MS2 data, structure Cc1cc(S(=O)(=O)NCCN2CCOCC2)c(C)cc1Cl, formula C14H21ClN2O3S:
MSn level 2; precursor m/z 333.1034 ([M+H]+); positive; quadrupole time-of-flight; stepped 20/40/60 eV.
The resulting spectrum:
70.065 | 9
77.039 | 7
84.081 | 5
100.076 | 27
103.055 | 16
114.092 | 46
139.031 | 27
167.038 | 2
202.993 | 4
246.035 | 5
333.104 | 100
Collision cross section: 174.9
